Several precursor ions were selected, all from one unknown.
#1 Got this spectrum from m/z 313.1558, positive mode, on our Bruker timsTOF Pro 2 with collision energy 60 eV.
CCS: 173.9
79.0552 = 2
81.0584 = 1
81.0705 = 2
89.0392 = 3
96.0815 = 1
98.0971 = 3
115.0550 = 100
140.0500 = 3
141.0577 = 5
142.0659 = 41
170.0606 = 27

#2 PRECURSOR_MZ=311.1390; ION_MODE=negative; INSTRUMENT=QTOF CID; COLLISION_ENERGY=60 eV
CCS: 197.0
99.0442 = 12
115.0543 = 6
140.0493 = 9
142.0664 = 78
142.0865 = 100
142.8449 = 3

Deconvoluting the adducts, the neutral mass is 312.1485 from 313.1558 as [M+H]+, 312.1463 from 311.1390 as [M-H]-.
formula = C18H20N2O3
fragments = from the [M-H]- precursor, 142.0865 C7H12NO2-, 142.0664 C10H8N-, 140.0493 C10H6N-, 99.0442 C5H7O2-
smiles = CC1CN(C(=O)c2c[nH]cc2-c2ccccc2)CC1(C)C(=O)O
